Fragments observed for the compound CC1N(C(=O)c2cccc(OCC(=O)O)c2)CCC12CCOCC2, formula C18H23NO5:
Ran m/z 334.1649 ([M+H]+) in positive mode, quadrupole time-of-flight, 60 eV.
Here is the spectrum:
179.036 100
162.056 14
151.040 59
134.060 6
133.029 9
132.045 24
123.045 10
121.029 22
109.029 63
107.014 6
105.034 32
95.050 8
93.070 5
93.034 26
92.026 20
91.055 11
81.034 15
79.055 12
77.039 44
75.023 6
CCS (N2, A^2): 178.2
